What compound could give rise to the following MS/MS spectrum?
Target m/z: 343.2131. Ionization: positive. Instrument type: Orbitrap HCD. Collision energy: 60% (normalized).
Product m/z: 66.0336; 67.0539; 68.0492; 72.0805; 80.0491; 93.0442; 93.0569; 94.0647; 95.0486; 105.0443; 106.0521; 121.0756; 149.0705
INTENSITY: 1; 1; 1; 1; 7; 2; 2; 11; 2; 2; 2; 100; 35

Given [M+H]+, one obtains M = 343.2131 - 1.0073 = 342.2058 Da.
Tolerance 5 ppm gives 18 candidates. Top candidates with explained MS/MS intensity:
C19H26N4O2 +0.7 ppm, 100%
C12H26N10S -1.3 ppm, 78%
C16H27FN4O3 -2.6 ppm, 100%
C17H31N2O3P -4.1 ppm, 100%
Equal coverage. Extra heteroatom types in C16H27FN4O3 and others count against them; C19H26N4O2 stands (+0.7 ppm, RDBE 9).
Given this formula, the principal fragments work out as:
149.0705 C8H9N2O+, loss of C11H18N2O
121.0756 C7H9N2+, loss of C12H18N2O2
94.0647 C6H8N+, loss of C13H19N3O2
80.0491 C5H6N+, loss of C14H21N3O2
Here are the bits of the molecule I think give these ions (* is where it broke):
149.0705 *C(=O)c1cnn(C)c1C1CC1
121.0756 *c1cnn(C)c1C1CC1
94.0647 *CC(*)N1CCCC1
80.0491 *C(*)N1CCCC1
With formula C19H26N4O2, the structure that explains the spectrum is Cc1ccc(C(CNC(=O)c2cnn(C)c2C2CC2)N2CCCC2)o1.
